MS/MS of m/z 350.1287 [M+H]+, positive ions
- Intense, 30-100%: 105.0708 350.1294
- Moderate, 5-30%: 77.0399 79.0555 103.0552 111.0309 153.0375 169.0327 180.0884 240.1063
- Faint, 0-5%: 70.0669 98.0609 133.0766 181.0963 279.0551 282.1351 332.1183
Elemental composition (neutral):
C15H19N5O3S
Which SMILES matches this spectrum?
CCc1cccc(S(=O)(=O)Nc2[nH]nnc2C(=O)N2CCCC2)c1
MS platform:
Bruker timsTOF Pro 2
Energy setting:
20/40/60 eV combined
CCS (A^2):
181.5
